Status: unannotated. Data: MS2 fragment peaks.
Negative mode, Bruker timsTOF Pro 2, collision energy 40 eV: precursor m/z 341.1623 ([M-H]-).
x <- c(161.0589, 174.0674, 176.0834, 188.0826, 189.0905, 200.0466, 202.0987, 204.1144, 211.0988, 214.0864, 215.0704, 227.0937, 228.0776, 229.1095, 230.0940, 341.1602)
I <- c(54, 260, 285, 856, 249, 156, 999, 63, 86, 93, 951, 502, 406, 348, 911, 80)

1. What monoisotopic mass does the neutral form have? 342.1692
2. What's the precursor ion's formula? C18H21N4O3-
3. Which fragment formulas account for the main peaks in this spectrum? 230.0940 C12H12N3O2-, 228.0776 C12H10N3O2-, 227.0937 C12H11N4O-, 202.0987 C11H12N3O-, 188.0826 C10H10N3O-
4. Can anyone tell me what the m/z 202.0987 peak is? C11H12N3O-
5. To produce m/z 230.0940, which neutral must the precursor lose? C6H9NO
6. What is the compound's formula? C18H22N4O3
7. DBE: 10
8. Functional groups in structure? amide; pyridine; furan; pyrazole
9. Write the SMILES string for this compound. Cc1nn(C)c2[nH]c(=O)c(CCC(=O)NCCc3ccco3)c(C)c12
10. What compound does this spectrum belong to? N-[2-(furan-2-yl)ethyl]-3-{1,3,4-trimethyl-6-oxo-1H,6H,7H-pyrazolo[3,4-b]pyridin-5-yl}propanamide
